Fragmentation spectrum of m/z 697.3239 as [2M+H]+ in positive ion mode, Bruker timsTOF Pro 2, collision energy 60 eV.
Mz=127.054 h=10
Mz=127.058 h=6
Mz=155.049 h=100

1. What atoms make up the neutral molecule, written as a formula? C20H20N4O2
2. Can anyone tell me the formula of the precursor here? C40H41N8O4+
3. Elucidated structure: O=C(Nc1cn[nH]c1)C1CCN(C(=O)c2cccc3ccccc23)CC1
